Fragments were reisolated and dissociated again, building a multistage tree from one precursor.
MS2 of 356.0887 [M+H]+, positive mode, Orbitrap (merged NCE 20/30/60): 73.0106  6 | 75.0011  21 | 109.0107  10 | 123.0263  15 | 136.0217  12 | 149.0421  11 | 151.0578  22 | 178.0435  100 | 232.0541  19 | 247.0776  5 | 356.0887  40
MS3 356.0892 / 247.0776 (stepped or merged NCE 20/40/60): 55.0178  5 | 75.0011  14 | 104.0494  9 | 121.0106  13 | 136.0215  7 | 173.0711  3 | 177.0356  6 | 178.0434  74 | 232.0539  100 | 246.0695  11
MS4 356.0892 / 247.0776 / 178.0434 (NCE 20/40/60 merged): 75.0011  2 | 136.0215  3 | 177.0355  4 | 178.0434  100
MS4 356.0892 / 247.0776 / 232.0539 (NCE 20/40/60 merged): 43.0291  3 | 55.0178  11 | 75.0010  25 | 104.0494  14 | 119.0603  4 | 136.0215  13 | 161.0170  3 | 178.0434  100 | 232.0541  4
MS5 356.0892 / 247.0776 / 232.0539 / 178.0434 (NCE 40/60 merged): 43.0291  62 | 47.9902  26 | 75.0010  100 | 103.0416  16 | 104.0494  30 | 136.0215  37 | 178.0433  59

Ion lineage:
C18H18N3OS2+, minus C6H5S gives C12H13N3OS+, minus C4H5O gives C8H8N3S+
C18H18N3OS2+, minus C6H5S gives C12H13N3OS+, minus CH3 gives C11H10N3OS+, minus C3H2O gives C8H8N3S+
{"formula": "C18H17N3OS2", "smiles": "N(C(=O)C(CC)Sc1ccccc1)c1nnc(-c2ccccc2)s1"}
